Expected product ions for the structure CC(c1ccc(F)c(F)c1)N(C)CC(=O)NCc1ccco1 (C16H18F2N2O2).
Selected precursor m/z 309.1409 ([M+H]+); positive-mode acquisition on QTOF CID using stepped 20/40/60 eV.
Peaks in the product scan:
| m/z | norm. int. | assignment |
| --- | --- | --- |
| 75.0234 | 4 | C6H3+ |
| 81.0339 | 71 | C5H5O+ |
| 91.0549 | 7 |  |
| 95.0297 | 2 | C6H4F+ |
| 98.0606 | 4 | C5H8NO+ |
| 101.0393 | 30 |  |
| 101.0715 | 5 | C4H9N2O+ |
| 115.0360 | 6 | C6H5F2+ |
| 121.0458 | 16 |  |
| 129.0455 | 3 |  |
| 139.0360 | 3 | C8H5F2+ |
| 141.0520 | 100 | C8H7F2+ |
| 169.0979 | 62 | C8H13N2O2+ |
